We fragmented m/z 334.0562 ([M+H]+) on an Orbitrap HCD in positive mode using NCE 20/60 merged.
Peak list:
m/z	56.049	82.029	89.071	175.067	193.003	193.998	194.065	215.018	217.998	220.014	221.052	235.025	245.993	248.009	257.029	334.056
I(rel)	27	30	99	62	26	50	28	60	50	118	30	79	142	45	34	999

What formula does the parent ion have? C13H12ClF3N3O2+. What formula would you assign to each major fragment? 193.998 C7H4ClF3N+. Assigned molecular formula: C13H11ClF3N3O2. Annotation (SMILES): Cn1c(Nc2ccc(Cl)c(C(F)(F)F)c2)cc(=O)n(C)c1=O.
